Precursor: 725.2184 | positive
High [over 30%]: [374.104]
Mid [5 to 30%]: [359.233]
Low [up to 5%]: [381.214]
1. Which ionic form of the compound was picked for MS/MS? [2M+Na]+
2. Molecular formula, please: C17H21NO5S
3. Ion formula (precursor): C34H42N2NaO10S2+
4. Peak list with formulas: 374.104 C17H21NNaO5S+
5. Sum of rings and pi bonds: 8
6. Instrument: Bruker timsTOF Pro 2
7. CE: 20 eV
8. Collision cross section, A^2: 263.2
